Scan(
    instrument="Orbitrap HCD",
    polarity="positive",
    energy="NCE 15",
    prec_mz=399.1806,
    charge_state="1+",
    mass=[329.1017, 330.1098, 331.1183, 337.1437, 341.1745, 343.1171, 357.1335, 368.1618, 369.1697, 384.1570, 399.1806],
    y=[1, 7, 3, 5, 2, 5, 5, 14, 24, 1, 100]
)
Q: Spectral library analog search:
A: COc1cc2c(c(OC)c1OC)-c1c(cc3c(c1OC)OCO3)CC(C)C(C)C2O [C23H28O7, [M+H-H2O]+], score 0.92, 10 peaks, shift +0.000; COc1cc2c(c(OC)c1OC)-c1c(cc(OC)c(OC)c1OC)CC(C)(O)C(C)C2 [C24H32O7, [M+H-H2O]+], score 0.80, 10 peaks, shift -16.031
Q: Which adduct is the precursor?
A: [M+H-H2O]+
Q: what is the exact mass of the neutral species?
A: 416.1835
Q: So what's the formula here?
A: C23H28O7
Q: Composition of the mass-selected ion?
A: C23H27O6+
Q: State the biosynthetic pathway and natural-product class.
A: Shikimates and Phenylpropanoids / Lignans
Q: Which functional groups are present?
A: alcohol; methoxy; benzene ring
Q: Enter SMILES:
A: C1(C)(O)Cc2cc(OC)c(OC)c(OC)c2-c2c(cc3c(c2OC)OCO3)CC1C
Q: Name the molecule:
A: Besigomsin
